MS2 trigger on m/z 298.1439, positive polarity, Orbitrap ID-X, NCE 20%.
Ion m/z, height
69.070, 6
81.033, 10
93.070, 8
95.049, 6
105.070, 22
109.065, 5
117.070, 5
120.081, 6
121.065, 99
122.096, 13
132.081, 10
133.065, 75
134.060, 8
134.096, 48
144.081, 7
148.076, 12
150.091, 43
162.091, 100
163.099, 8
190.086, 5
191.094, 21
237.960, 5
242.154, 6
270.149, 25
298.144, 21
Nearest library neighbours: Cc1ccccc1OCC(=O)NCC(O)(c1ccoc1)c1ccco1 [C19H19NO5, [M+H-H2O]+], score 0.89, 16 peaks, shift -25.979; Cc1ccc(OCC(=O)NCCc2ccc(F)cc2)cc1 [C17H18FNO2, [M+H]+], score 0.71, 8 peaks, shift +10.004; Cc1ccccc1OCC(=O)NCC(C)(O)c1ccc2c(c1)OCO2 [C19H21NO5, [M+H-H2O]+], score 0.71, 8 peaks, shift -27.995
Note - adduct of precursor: [M+H-H2O]+
Top-ranked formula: C18H21NO4
m/z 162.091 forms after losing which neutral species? C8H8O2
Hydrogen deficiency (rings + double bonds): 9
Enter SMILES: Cc1ccccc1OCC(=O)NCC(O)(c1ccco1)C1CC1
